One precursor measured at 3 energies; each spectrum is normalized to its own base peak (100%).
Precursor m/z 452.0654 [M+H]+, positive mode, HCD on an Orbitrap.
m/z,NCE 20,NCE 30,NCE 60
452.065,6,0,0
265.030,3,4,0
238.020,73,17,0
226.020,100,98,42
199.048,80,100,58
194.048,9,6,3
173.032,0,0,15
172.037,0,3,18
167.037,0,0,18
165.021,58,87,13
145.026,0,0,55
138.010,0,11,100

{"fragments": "238.020 C10H9ClN3S+, 226.020 C9H9ClN3S+, 145.026 C7H4F3+", "formula": "C18H13ClF3N7S", "smiles": "Cn1c(SCc2nnnn2-c2ccc(C(F)(F)F)cc2)nnc1-c1ccccc1Cl"}
